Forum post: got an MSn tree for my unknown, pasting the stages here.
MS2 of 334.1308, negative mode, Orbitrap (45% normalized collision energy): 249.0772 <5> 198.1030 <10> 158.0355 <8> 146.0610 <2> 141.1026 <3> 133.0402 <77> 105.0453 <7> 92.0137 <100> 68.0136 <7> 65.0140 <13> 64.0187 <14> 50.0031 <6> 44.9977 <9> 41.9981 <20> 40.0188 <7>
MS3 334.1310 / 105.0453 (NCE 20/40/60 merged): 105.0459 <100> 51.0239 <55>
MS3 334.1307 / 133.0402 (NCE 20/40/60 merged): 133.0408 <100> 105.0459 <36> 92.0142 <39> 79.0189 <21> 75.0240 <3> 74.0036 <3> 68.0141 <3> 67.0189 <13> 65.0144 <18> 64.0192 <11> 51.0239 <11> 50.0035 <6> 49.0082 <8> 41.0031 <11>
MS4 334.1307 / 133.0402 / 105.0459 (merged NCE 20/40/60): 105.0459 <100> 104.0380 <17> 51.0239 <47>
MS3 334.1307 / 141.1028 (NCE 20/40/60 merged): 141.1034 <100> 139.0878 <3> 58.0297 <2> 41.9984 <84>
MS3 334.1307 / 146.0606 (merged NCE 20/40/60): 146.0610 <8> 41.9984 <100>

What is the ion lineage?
C18H16N5O2-, minus C12H11N3O2 gives C6H5N2-
C18H16N5O2-, minus C11H11N3O gives C7H5N2O-, minus CO gives C6H5N2-
{"adduct": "[M-H]-", "formula": "C18H17N5O2", "smiles": "CC(C)n1ncc2ccc(NC(=O)c3cc(-c4ccco4)[nH]n3)cc21", "name": "5-(furan-2-yl)-N-[1-(propan-2-yl)-1H-indazol-6-yl]-1H-pyrazole-3-carboxamide"}
